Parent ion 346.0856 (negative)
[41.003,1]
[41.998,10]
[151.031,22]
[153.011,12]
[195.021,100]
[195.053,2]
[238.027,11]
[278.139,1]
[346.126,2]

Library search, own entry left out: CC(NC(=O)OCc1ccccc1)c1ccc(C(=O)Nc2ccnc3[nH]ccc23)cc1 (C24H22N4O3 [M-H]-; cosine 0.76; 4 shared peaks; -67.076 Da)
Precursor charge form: [M-H]-
Neutral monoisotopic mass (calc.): 347.0924
Elemental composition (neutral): C18H18ClNO4
Main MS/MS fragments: 195.021 C10H8ClO2-; 153.011 C8H6ClO-; 151.031 C9H8Cl-
Loss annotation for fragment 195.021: C8H9NO2
Functional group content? carboxylic acid, carbamate, benzene ring, aryl chloride
Q: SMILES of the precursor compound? c1ccccc1COC(=O)NCC(CC(=O)O)c1ccc(Cl)cc1
MS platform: Orbitrap ID-X
Collision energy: NCE 15
